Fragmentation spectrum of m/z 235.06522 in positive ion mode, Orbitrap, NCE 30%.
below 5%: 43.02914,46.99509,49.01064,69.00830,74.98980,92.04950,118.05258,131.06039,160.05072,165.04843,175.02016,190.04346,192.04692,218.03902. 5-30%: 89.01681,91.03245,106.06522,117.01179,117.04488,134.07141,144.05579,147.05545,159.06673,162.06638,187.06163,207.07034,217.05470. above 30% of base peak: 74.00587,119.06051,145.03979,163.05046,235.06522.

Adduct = [M+H]+
Neutral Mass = 234.0575
Candidate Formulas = C11H16Cl2O (+0.5 ppm), C6H13ClF2N2O3 (-1.4 ppm), C10H10N4OS (+1.8 ppm), C5H5F3N8 (-4.2 ppm); 9 CHNOPSFCl formulas within 5 ppm
Formula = C10H10N4OS
Precursor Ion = C10H11N4OS+
Fragments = 218.03902 C10H8N3OS+; 217.05470 C10H9N4S+; 207.07034 C9H11N4S+; 187.06163 C9H7N4O+; 159.06673 C8H7N4+; 144.05579 C8H6N3+; 92.04950 C6H6N+
Neutral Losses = H3N (ammonia) to 218.03902; H2O (water) to 217.05470; CO (carbon monoxide) to 207.07034; CH4S (methanethiol) to 187.06163
Smiles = Nc1ccccc1-c1n[nH]c(SC)nc1=O
